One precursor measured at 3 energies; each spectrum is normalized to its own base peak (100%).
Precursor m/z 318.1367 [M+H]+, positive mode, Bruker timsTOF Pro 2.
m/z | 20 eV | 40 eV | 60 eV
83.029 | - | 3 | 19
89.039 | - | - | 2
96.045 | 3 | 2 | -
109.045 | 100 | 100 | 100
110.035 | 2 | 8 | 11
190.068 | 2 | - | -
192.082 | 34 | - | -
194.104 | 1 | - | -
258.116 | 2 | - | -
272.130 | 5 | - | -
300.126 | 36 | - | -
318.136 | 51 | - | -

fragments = 300.126 C15H15FN5O+, 192.082 C11H11FNO+, 110.035 C4H4N3O+, 109.045 C7H6F+
formula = C15H16FN5O2
smiles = Cn1ncc(C(=O)NC2CCN(Cc3ccc(F)cc3)C2=O)n1
